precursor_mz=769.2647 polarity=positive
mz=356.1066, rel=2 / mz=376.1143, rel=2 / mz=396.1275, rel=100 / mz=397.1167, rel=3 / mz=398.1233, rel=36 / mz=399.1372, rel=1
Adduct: [2M+Na]+
Neutral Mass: 373.1369
Formula: C17H22ClF2N3O2
Instrument: Bruker timsTOF Pro 2
Collision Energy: 20/40/60 eV combined
Ccs: 265.2
